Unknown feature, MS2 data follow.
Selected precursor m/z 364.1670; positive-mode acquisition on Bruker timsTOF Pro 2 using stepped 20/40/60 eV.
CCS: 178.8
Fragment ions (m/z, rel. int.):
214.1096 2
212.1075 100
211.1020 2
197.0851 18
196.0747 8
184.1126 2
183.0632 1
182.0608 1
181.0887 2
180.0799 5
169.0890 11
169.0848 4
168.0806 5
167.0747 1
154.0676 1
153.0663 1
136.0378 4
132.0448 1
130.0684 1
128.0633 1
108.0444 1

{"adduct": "[M+H]+", "formula": "C21H21N3O3", "smiles": "COc1ccc2[nH]cc(C3=CCN(C(=O)c4ccc(C)[nH]c4=O)CC3)c2c1", "name": "3-[4-(5-methoxy-1H-indol-3-yl)-1,2,3,6-tetrahydropyridine-1-carbonyl]-6-methyl-1,2-dihydropyridin-2-one"}
